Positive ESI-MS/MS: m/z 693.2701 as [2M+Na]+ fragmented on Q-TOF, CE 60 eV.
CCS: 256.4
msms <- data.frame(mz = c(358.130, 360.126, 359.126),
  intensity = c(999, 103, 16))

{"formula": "C17H22ClN3O2"}
